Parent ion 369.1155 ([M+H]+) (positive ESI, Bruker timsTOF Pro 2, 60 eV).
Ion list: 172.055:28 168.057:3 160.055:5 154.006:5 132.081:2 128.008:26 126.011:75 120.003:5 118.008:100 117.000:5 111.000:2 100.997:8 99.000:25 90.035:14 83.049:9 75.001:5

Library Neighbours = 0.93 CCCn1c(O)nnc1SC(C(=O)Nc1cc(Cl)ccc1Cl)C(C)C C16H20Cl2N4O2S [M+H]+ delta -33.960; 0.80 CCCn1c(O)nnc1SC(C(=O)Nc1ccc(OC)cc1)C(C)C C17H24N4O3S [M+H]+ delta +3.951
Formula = C16H21ClN4O2S
Precursor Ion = C16H22ClN4O2S+
Fragments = 172.055 C6H10N3OS+; 126.011 C4H4N3S+; 118.008 C2H4N3OS+; 90.035 C6H4N+; 83.049 C5H7O+
Rdbe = 8
Smiles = CCCn1c(O)nnc1SC(C(=O)Nc1ccccc1Cl)C(C)C
